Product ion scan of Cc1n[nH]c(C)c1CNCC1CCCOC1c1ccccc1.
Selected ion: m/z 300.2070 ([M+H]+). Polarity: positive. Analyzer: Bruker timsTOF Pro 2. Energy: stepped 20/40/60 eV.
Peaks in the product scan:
68.0496 Th / 5 = C4H6N+
109.0765 Th / 100 = C6H9N2+
178.0780 Th / 3
179.0865 Th / 6
192.1389 Th / 37 = C12H18NO+
CCS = 169.7
